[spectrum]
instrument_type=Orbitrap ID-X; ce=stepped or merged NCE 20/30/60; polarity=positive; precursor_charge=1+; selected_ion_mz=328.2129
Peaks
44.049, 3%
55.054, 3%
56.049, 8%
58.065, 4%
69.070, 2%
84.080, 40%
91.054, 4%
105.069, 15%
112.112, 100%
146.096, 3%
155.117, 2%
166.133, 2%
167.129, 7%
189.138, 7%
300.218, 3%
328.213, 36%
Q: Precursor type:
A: [M+H]+
Q: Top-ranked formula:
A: C18H25N5O
Q: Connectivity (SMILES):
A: CCN1CCCC(NC(=O)c2cn(CCc3ccccc3)nn2)C1
